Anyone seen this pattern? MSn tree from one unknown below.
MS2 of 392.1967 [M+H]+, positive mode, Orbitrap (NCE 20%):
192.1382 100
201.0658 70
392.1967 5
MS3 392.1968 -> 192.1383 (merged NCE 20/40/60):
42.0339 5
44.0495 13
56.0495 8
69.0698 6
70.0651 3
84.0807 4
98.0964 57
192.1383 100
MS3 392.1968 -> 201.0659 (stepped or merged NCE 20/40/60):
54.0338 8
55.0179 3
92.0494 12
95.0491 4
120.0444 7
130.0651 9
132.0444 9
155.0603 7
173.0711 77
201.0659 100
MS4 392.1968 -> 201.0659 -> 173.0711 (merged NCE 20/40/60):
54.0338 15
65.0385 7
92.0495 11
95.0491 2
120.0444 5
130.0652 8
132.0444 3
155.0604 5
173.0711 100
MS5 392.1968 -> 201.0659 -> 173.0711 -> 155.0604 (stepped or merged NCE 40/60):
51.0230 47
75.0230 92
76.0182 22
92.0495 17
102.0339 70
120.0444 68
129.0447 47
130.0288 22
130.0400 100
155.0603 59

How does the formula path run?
C23H26N3O3+ -(C11H8N2O2)-> C12H18NO+
C23H26N3O3+ -(C12H17NO)-> C11H9N2O2+ -(CO)-> C10H9N2O+ -(H2O)-> C10H7N2+
- Formula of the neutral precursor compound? C23H25N3O3
- Substance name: 2-{3-oxo-3-[4-(phenoxymethyl)piperidin-1-yl]propyl}-3,4-dihydroquinazolin-4-one
- Tentative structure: C(=O)(CCc1nc2ccccc2c(=O)[nH]1)N1CCC(COc2ccccc2)CC1
